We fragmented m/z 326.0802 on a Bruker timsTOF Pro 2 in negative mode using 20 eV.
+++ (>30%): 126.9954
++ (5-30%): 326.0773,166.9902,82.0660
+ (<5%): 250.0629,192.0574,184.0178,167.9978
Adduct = [M-H]-
Formula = C15H18ClNO5
Smiles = COCC1(C(=O)O)CCCN1C(=O)COc1ccc(Cl)cc1
